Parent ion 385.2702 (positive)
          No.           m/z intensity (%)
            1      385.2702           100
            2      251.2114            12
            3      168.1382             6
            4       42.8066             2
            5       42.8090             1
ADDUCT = [M+H]+
FORMULA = C21H32N6O
FRAGMENTS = 251.2114 C15H27N2O+, 168.1382 C10H18NO+
RDBE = 9
SMILES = CC(C)CN1CCCC(C(=O)NCC(Nc2ncnn3cccc23)C2CC2)C1
INSTRUMENT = Orbitrap ID-X
COLLISION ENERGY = 20% (normalized)
